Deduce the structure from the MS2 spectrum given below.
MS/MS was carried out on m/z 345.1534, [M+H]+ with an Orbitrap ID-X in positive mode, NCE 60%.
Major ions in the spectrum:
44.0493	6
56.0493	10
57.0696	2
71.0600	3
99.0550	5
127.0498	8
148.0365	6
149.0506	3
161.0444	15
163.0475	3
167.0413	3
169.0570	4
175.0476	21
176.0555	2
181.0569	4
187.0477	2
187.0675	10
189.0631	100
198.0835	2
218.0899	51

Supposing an [M+H]+ ion, M works out to 345.1534 - 1.0073 = 344.1461 Da.
formula_candidates=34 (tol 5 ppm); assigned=C15H19F3N4O2; error=+0.3 ppm; rdbe=7
Going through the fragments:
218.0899 C9H11F3N3+, loss of C6H9NO2
189.0631 C8H8F3N2+, loss of C7H12N2O2
181.0569 C9H7F2N2+, loss of C6H13FN2O2
175.0476 C7H6F3N2+, loss of C8H14N2O2
148.0365 C6H5F3N+, loss of C9H15N3O2
127.0498 C5H7N2O2+, loss of C10H13F3N2
99.0550 C4H7N2O+, loss of C11H13F3N2O
56.0493 C3H6N+, loss of C12H14F3N3O2
44.0493 C2H6N+, loss of C13H14F3N3O2
Assigned: N-(2-Methylpropyl)-3-oxo-4-[2-(trifluoromethyl)pyridin-4-yl]piperazine-1-carboxamide / C15H19F3N4O2 / CC(C)CNC(=O)N1CCN(c2ccnc(C(F)(F)F)c2)C(=O)C1
